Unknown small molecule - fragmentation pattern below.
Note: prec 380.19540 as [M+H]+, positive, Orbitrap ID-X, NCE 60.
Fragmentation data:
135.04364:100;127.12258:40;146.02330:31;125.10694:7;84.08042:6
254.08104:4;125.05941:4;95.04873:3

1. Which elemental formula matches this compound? C22H25N3O3
2. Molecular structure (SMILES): COc1ccc(C(=O)Nc2ccccc2C(=O)N2CCN3CCCC3C2)cc1
